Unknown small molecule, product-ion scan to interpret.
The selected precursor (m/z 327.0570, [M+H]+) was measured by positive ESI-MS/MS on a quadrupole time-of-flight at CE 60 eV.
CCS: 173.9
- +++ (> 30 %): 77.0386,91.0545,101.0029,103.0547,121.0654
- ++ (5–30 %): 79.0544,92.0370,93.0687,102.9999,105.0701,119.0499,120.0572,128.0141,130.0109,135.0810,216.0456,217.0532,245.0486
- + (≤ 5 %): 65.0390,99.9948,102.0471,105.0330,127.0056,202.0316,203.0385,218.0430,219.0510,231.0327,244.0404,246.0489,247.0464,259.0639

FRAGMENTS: 135.0810 C9H11O+; 121.0654 C8H9O+; 105.0701 C8H9+; 103.0547 C8H7+; 93.0687 C7H9+; 92.0370 C5H4N2+; 91.0545 C7H7+; 77.0386 C6H5+
FORMULA: C14H15ClN2O3S
RDBE: 8
NAME: N-(5-chloropyridin-2-yl)-5-methoxy-2,4-dimethylbenzene-1-sulfonamide
SMILES: COc1cc(S(=O)(=O)Nc2ccc(Cl)cn2)c(C)cc1C
